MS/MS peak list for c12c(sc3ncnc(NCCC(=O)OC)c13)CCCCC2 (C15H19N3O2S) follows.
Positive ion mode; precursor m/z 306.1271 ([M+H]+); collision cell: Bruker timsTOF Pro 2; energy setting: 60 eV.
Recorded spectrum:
medium (5–30 %): m/z 115.055; 173.027; 175.031; 176.040; 177.045; 202.044
large (> 30 %): m/z 91.054; 147.027; 155.071; 188.054; 189.046; 190.047; 203.060; 204.060; 216.060; 232.091
CCS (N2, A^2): 169.4
